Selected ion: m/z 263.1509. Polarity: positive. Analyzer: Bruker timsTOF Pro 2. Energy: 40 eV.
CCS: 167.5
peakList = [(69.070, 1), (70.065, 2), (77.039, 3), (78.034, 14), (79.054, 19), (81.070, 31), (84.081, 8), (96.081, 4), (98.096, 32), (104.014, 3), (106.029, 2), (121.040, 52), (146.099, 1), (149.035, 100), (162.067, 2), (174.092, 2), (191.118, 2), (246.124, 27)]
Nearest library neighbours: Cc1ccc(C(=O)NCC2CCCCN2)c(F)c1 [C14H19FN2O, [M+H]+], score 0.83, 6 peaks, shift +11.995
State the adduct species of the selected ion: [M+H]+
Give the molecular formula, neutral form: C13H18N4O2
The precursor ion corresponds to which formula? C13H19N4O2+
Loss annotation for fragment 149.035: C6H14N2
Canonical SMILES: NCC1CCCCN1C(=O)c1ccc(C(N)=O)nc1
Name: 5-[2-(aminomethyl)piperidine-1-carbonyl]pyridine-2-carboxamide
